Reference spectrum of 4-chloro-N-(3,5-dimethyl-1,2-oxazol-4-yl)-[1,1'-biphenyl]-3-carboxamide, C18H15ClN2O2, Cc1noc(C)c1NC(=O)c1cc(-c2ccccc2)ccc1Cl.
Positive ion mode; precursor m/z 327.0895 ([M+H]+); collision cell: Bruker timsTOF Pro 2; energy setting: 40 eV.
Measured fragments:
m/z 152.0629 intensité 100 C12H8+
m/z 187.0318 intensité 8 C12H8Cl+
m/z 215.0267 intensité 46 C13H8ClO+
